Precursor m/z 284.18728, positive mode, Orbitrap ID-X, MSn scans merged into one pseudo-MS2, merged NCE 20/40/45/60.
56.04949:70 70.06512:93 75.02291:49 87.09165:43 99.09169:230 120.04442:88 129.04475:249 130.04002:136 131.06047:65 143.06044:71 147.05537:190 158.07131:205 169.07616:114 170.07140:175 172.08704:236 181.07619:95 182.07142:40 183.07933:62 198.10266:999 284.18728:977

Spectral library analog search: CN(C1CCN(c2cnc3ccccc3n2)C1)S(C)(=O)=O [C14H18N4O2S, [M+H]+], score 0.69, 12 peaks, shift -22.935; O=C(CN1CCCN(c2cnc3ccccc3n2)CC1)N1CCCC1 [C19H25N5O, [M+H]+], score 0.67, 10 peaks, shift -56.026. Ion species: [M+H]+. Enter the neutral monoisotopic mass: 283.1797. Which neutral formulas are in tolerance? C16H21N5 (+1.1 ppm), C12H26FNO5 (+1.8 ppm), C13H22FN5O (-2.9 ppm), C8H25N7O2S (+3.4 ppm). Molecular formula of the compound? C16H21N5. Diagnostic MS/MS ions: 70.06512 = pyrrolinium (proline/pyrrolidine immonium). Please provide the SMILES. c1ccc2nc(N3CCC(N4CCNCC4)C3)cnc2c1.
